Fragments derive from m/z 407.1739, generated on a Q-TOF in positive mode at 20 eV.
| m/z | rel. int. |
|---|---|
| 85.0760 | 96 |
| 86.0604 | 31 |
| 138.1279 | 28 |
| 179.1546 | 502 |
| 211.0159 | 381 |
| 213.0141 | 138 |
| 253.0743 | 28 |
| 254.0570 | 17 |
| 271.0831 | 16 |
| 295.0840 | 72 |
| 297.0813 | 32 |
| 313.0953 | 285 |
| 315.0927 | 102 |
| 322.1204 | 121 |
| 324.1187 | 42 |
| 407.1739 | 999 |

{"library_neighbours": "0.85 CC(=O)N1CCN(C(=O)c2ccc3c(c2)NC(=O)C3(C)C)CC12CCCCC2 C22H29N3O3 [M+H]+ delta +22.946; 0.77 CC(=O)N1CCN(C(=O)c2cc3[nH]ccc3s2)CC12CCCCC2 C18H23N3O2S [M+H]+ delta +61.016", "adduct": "[M+H]+", "neutral_mass": "406.1659", "candidate_formulas": "C21H27ClN2O4 (+1.7 ppm), C16H28Cl2N6O2 (+3.8 ppm), C14H21F3N8O3 (-5.5 ppm), C16H33ClF2N2OS2 (-6.1 ppm), C21H28Cl2N4 (-6.1 ppm); 142 CHNOPSFCl formulas within 10 ppm", "formula": "C21H27ClN2O4", "smiles": "C1COc2cc(C(=O)N3CCN(C(C)=O)C4(CCCCC4)C3)cc(Cl)c2OC1"}
